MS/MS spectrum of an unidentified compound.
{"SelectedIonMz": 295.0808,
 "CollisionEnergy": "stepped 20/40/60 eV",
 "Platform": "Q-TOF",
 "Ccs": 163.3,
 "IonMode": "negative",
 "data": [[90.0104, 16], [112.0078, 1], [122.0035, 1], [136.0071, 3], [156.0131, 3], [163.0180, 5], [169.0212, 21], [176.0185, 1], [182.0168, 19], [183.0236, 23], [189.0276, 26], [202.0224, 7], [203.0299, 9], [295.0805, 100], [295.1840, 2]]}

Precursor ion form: [M-H]-. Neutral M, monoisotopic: 296.0874. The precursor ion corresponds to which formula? C16H9F2N4-. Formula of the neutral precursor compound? C16H10F2N4. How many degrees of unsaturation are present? 13. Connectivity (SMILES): N#Cc1cnc2c(F)cc(F)cc2c1NCc1cccnc1. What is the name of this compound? 6,8-difluoro-4-{[(pyridin-3-yl)methyl]amino}quinoline-3-carbonitrile.
